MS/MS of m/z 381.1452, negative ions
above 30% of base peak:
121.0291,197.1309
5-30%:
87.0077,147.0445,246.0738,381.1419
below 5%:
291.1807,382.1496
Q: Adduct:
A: [M-H]-
Q: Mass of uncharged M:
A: 382.1529
Q: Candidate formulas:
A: C21H22N2O5 (-1.0 ppm), C15H28Cl2N4O3 (-3.6 ppm), C9H19F5N8O3 (+6.4 ppm), C15H25F6O2P (+7.4 ppm); 108 CHNOPSFCl formulas within 10 ppm
Q: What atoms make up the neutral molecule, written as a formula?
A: C21H22N2O5
Q: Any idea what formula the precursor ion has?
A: C21H21N2O5-
Q: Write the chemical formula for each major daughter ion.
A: 246.0738 C13H12NO4-; 147.0445 C9H7O2-; 121.0291 C7H5O2-
Q: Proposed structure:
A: COc1ccccc1N1CC(C(=O)N2CCOc3cc(O)ccc3C2)CC1=O
Q: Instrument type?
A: Bruker timsTOF Pro 2
Q: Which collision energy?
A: 20 eV
Q: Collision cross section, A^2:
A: 199.8
